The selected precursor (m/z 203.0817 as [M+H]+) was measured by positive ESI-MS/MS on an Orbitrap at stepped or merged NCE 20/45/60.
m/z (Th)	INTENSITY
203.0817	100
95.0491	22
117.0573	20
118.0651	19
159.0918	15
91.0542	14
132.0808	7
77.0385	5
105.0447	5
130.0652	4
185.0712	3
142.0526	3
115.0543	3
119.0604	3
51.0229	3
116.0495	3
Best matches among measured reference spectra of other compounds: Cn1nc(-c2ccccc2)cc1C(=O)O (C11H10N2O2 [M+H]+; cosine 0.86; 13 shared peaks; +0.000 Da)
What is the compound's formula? C11H10N2O2
Write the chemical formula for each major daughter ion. 185.0712 C11H9N2O+; 159.0918 C10H11N2+; 142.0526 C9H6N2+; 77.0385 C6H5+
List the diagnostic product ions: 77.0385 = phenyl
RDBE: 8
Translate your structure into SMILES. c1(C)c(C(=O)O)cnn1-c1ccccc1
